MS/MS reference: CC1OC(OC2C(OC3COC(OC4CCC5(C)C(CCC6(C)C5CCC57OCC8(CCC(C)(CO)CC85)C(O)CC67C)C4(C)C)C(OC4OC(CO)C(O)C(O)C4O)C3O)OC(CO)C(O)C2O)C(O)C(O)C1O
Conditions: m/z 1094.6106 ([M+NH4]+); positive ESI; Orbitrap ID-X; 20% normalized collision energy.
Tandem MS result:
85.028:23[C4H5O2+] 129.054:37[C6H9O3+] 147.065:24[C6H11O4+] 243.086:27[C11H15O6+] 279.107:100[C11H19O8+] 295.102:25[C11H19O9+] 309.118:49[C12H21O9+] 457.367:38[C30H49O3+]
